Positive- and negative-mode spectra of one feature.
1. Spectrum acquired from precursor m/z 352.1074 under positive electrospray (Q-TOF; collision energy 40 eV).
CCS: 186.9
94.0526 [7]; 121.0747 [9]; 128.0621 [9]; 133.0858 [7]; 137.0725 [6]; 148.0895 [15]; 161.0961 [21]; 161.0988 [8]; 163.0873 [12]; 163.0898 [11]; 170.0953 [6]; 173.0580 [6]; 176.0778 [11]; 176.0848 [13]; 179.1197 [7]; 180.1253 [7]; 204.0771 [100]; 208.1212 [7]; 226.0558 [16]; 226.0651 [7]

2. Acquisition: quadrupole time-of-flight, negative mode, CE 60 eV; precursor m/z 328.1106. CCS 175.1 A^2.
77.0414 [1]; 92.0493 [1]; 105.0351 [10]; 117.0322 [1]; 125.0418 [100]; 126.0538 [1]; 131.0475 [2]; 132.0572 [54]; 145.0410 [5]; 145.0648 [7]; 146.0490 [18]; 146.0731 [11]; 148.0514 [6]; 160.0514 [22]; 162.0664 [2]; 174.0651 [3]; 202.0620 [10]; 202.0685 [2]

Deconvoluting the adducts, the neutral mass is 329.1182 from 352.1074 as [M+Na]+; 329.1179 from 328.1106 as [M-H]-.
Formula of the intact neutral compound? C17H16FN3O3. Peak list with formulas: from the [M+Na]+ precursor, 204.0771 C10H10N3O2+, 176.0848 C9H12FNNa+, 176.0778 C7H11N3NaO+, 94.0526 C5H6N2+. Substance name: 4-[2-(2-fluoro-5-methylphenoxy)acetyl]-8-methyl-1H,2H,3H,4H-pyrido[2,3-b]pyrazin-2-one. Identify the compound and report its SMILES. Cc1ccc(F)c(OCC(=O)N2CC(=O)Nc3c(C)ccnc32)c1.
